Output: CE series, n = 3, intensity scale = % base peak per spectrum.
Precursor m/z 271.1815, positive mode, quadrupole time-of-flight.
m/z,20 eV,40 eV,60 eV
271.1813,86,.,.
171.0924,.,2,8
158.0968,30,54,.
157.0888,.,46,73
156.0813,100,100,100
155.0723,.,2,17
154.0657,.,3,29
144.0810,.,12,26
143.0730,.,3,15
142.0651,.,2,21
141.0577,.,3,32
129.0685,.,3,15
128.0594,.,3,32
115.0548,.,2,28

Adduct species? [M+H]+. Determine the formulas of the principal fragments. 158.0968 C11H12N+, 157.0888 C11H11N+, 156.0813 C11H10N+, 155.0723 C11H9N+, 154.0657 C11H8N+, 144.0810 C10H10N+, 143.0730 C10H9N+, 142.0651 C10H8N+. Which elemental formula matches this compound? C17H22N2O. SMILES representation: C(C)(NCc1ccc2nc(C)ccc2c1)C1CCOC1.
